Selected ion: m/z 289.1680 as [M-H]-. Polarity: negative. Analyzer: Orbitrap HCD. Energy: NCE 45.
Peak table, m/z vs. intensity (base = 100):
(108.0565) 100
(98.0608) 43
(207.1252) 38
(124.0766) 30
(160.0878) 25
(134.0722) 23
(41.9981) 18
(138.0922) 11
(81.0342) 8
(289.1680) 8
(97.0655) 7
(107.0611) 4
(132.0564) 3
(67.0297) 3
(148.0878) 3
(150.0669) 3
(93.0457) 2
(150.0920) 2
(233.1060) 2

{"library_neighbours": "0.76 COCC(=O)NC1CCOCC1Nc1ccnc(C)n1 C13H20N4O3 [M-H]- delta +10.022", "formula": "C15H22N4O2", "smiles": "C(=O)(NC1CCOCC1Nc1ccnc(C)n1)C1CC1C"}
